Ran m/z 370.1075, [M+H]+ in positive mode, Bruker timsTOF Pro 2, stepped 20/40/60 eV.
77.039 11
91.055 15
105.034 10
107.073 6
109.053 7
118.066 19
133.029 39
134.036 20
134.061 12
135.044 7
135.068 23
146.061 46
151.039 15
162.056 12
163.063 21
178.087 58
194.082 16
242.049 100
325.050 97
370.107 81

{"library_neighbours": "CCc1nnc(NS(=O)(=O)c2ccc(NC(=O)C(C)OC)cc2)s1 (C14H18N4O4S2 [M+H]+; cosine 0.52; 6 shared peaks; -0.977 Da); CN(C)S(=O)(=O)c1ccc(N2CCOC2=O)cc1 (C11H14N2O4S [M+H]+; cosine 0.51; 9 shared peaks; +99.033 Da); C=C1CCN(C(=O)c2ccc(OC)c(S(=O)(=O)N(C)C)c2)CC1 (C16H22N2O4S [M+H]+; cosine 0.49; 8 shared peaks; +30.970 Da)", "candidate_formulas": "C15H19N3O6S (+2.1 ppm), C24H16FNS (+4.0 ppm), C21H20FNS2 (-5.1 ppm), C15H20ClN5O2S (-6.5 ppm), C11H23Cl2F2N3O4 (-8.5 ppm); 121 CHNOPSFCl formulas within 10 ppm", "formula": "C15H19N3O6S", "precursor_ion": "C15H20N3O6S+", "groups": "amide; imide; methoxy; sulfonamide; benzene ring", "smiles": "c1(OC)ccc(S(=O)(=O)NC2CC(=O)N(C)C2=O)cc1C(=O)N(C)C"}
